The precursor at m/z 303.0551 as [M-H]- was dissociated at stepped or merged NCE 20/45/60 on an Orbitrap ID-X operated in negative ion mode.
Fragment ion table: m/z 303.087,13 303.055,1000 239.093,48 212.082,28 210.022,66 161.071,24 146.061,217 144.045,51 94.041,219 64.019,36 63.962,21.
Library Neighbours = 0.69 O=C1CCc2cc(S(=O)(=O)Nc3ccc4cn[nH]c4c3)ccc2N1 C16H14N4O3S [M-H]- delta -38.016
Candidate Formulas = C13H12N4O3S (-2.1 ppm), C8H12F4N4O2S (+2.2 ppm), C13H18ClO4P (-2.5 ppm); 28 CHNOPSFCl formulas within 5 ppm
Formula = C13H12N4O3S
Precursor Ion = C13H11N4O3S-
Smiles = O=C1CCc2cc(S(=O)(=O)Nc3cccnn3)ccc2N1
